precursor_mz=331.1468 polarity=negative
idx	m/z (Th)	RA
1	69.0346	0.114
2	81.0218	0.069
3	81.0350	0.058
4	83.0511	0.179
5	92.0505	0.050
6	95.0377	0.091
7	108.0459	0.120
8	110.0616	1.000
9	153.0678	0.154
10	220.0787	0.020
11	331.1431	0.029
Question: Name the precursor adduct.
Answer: [M-H]-
Question: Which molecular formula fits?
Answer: C18H21FN2O3
Question: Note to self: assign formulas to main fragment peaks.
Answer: 110.0616 C6H8NO-, 108.0459 C6H6NO-, 95.0377 C5H5NO-, 83.0511 C5H7O-, 69.0346 C4H5O-
Question: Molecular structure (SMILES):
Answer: CCc1onc(C)c1C(=O)NCC1CCOC1c1ccc(F)cc1
Question: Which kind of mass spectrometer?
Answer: Bruker timsTOF Pro 2
Question: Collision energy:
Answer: 40 eV
Question: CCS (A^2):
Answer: 178.9
